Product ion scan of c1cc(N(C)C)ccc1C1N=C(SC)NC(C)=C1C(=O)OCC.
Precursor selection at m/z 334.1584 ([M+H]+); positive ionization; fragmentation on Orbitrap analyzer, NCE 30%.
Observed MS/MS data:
|Peak m/z|Int.|
|-----|-----|
|158.028|28|
|171.105|46|
|172.113|28|
|174.092|44|
|186.059|38|
|187.124|92|
|198.092|22|
|213.071|11|
|215.119|100|
|244.135|46|
|261.161|14|
|288.119|37|
